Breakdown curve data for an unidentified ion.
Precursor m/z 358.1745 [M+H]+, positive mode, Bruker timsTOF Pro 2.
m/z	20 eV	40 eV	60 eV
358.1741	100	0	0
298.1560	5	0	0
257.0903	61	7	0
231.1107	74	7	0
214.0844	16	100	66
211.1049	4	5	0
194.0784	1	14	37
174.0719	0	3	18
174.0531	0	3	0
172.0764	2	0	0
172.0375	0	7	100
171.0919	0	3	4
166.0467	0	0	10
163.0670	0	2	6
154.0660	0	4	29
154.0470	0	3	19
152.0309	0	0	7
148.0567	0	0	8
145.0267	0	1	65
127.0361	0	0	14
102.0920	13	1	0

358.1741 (C17H23F3N3O2+) rules the low-energy spectrum, and 172.0375 (C8H5F3N+) rules the high-energy one.
{"fragments": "257.0903 C12H12F3N2O+; 231.1107 C11H14F3N2+; 214.0844 C11H11F3N+; 174.0719 C11H9FN+; 172.0375 C8H5F3N+; 166.0467 C9H6F2N+; 145.0267 C7H4F3+; 102.0920 C5H12NO+", "formula": "C17H22F3N3O2", "smiles": "O=C(NC1CCN(c2ccccc2C(F)(F)F)C1)NC1(CO)CCC1"}
